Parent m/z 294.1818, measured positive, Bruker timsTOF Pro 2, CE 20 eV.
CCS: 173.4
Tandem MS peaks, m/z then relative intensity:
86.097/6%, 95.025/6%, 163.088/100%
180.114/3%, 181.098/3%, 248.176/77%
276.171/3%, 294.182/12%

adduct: [M+H]+
candidate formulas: C15H23N3O3 (+2.0 ppm), C13H25F2N3S (+2.7 ppm), C12H27N3O3S (-9.5 ppm); 13 CHNOPSFCl formulas within 10 ppm
formula: C15H23N3O3
fragments: 276.171 C15H22N3O2+; 248.176 C14H22N3O+; 163.088 C9H11N2O+; 95.025 C4H3N2O+; 86.097 C5H12N+
diagnostic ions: 86.097 = leucine/isoleucine immonium
smiles: CC(C)CC(NC(=O)c1ccn(C2CCCC2)n1)C(=O)O
name: 2-[(1-cyclopentyl-1H-pyrazol-3-yl)formamido]-4-methylpentanoic acid
